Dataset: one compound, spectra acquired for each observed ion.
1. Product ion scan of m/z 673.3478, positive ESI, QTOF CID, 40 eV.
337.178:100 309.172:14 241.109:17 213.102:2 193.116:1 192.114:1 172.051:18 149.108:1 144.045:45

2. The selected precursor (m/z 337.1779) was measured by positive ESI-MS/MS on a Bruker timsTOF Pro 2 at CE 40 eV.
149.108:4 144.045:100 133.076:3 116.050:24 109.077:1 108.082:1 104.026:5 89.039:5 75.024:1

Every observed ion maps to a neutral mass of 336.1703 from 673.3478 as [2M+H]+, 336.1706 from 337.1779 as [M+H]+.
FORMULA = C18H20N6O
FRAGMENTS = from the [M+H]+ precursor, 149.108 C9H13N2+, 144.045 C9H6NO+, 116.050 C8H6N+, 89.039 C7H5+
SMILES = Cc1n[nH]c(C)c1C1CCCN1C(=O)c1ccc(-n2ccnn2)cc1
